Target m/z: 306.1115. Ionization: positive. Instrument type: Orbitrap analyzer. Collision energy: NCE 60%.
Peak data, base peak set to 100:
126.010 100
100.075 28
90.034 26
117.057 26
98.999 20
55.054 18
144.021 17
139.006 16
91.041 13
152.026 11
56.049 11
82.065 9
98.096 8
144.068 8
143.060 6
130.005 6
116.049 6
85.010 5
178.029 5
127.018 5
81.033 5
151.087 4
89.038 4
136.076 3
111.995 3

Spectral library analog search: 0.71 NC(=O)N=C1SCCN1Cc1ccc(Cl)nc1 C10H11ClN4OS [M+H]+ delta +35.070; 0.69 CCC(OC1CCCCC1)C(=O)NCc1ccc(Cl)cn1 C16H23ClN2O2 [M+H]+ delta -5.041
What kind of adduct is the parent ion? [M+H]+
Which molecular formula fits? C14H16ClN5O
Which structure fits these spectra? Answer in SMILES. O=C1CCCCN1Cc1cn(Cc2cncc(Cl)c2)nn1
